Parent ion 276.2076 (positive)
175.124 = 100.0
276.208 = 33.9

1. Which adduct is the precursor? [M+H]+
2. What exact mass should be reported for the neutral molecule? 275.1998
3. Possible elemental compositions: C16H25N3O (+2.0 ppm), C14H30NO2P (-4.0 ppm), C15H30ClNO (-4.6 ppm), C9H22FN9 (+7.6 ppm); 5 CHNOPSFCl formulas within 10 ppm
4. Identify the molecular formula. C16H25N3O
5. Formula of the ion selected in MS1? C16H26N3O+
6. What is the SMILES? Cc1cccc(N2CCCC2CN2CCCC2CO)n1
7. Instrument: Bruker timsTOF Pro 2
8. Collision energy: 20 eV
9. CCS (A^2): 160.8
